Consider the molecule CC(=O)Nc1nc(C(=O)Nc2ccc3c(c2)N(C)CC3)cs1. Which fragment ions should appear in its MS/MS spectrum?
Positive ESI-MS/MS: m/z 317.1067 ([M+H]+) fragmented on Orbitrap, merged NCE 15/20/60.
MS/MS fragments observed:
strong (>30%): 145.006 187.017 317.107 [C15H17N4O2S+]
medium (5-30%): 43.018 [C2H3O+] 99.001 [C3H3N2S+] 126.996 [C4H3N2OS+] 147.092 [C9H11N2+] 148.099 [C9H12N2+]
weak (<5%): 71.990 132.068 [C8H8N2+] 132.081 [C9H10N+] 133.076 [C8H9N2+] 134.084 [C8H10N2+] 233.075 258.070 [C13H12N3OS+] 275.096 [C13H15N4OS+] 299.096 [C15H15N4OS+]
